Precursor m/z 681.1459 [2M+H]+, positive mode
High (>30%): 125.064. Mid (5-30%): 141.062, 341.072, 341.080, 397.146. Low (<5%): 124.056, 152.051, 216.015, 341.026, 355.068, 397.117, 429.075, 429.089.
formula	C15H14F2N2O3S
smiles	CC(=O)Nc1cc(S(=O)(=O)Nc2cc(F)ccc2C)ccc1F
instrument	Bruker timsTOF Pro 2
collision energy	40 eV
ccs	238.0
